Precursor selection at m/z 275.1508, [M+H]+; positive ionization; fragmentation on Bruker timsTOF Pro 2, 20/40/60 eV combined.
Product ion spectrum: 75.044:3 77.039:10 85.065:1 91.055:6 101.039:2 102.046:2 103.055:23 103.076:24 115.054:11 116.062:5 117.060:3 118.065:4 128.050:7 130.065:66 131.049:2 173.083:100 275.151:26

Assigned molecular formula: C14H18N4O2. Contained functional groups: alcohol; benzene ring. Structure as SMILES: CCOCC(O)Cn1nnnc1C=Cc1ccccc1. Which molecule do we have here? 1-ethoxy-3-[5-(2-phenylethenyl)-1H-1,2,3,4-tetrazol-1-yl]propan-2-ol.
